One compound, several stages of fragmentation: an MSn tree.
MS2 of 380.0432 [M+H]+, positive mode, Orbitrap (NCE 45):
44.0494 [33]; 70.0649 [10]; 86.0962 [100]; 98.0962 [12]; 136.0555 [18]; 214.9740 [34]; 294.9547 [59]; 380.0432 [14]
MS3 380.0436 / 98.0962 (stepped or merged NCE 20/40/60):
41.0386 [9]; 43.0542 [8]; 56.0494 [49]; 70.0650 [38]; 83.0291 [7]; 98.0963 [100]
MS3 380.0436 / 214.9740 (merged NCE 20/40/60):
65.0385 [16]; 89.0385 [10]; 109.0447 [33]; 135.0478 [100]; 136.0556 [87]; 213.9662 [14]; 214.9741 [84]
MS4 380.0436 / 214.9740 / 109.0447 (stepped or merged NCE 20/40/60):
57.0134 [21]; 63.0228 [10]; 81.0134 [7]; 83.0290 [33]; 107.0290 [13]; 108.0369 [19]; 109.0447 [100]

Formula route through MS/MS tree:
C13H20BrFN3O2S+, minus C7H8BrFN2O2S gives C6H12N+
1. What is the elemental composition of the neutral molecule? C13H19BrFN3O2S
2. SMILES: O=S(N)(=O)c1cc(F)c(N2CCN(CCC)CC2)c(Br)c1
